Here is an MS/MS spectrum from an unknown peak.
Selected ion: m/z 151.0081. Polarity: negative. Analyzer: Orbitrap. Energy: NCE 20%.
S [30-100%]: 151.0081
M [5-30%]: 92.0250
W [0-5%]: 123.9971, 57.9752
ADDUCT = [M-H]-
NEUTRAL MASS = 152.0157
PRECURSOR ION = C5H3N4S-
FORMULA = C5H4N4S
RDBE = 6
CLASS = Purines and purine derivatives
GROUPS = thiol, imidazole, pyrimidine
SMILES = Sc1ncnc2nc[nH]c12
NAME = mercaptopurine
